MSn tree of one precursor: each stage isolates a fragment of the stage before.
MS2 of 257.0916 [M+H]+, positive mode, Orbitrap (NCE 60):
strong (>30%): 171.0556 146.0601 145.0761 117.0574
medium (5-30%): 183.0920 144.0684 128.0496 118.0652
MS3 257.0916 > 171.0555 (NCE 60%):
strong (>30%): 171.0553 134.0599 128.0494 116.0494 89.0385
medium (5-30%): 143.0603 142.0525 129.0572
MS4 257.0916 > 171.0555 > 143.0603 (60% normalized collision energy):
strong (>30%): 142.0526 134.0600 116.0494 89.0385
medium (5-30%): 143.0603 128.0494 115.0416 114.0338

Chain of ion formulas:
C14H13N2O3+ -(C4H6O2)-> C10H7N2O+ -(CO)-> C9H7N2+
Best-fit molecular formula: C14H12N2O3. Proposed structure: O=C(O)C1CC1C(=O)Nc1ccc2ncccc2c1.
